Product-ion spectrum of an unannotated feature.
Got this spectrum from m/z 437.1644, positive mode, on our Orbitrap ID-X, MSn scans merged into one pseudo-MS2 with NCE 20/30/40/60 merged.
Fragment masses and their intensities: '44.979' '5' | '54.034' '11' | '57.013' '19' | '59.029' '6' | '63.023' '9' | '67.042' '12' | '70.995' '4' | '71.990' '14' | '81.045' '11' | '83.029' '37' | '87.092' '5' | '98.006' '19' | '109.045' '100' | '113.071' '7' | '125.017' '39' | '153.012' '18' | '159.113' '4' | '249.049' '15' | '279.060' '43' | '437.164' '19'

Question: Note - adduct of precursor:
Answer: [M+H]+
Question: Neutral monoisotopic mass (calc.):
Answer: 436.1581
Question: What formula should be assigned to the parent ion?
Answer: C20H26FN4O4S+
Question: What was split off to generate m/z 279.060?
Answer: C7H14N2O2
Question: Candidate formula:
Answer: C20H25FN4O4S
Question: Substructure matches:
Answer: amide; alcohol; carbamate; thioether; benzene ring; piperazine; imidazole
Question: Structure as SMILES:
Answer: CCOC(=O)N1CCN(C(=O)CSc2ncc(CO)n2Cc2ccc(F)cc2)CC1
